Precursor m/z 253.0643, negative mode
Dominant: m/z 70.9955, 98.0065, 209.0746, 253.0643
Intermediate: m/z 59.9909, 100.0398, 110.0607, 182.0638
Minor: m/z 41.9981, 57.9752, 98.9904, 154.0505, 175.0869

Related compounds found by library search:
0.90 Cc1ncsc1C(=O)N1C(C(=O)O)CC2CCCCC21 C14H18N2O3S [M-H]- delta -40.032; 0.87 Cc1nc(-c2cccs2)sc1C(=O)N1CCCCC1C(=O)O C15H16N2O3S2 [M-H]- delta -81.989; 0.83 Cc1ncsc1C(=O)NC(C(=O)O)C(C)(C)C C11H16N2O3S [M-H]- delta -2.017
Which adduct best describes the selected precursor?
[M-H]-
Formulas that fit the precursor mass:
C8H12F2N2O5 (+0.6 ppm), C10H16ClFO4 (-2.1 ppm), C12H15O4P (+3.1 ppm), C11H14N2O3S (-3.7 ppm); 12 CHNOPSFCl formulas within 5 ppm
What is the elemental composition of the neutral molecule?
C11H14N2O3S
State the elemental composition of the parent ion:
C11H13N2O3S-
Identify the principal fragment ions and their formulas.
209.0746 C10H13N2OS-; 182.0638 C9H12NOS-; 98.0065 C4H4NS-
Give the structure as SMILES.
C1CCC(C(=O)O)N(C(=O)c2scnc2C)C1
Instrument:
Orbitrap ID-X
Which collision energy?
merged NCE 20/30/60
